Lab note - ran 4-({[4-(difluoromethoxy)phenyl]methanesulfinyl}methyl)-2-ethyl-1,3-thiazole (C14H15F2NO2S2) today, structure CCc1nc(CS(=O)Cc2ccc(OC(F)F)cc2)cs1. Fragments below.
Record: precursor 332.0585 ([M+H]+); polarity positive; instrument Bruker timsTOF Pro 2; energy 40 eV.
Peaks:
Major (30-100%)	107.049 [C7H7O+] / 127.045 [C6H9NS+] / 157.047 [C8H7F2O+]
Moderate (5-30%)	126.037 [C6H8NS+]
Minor (0-5%)	70.995 / 77.039 [C6H5+] / 112.022 [C5H6NS+]
Collision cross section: 161.8
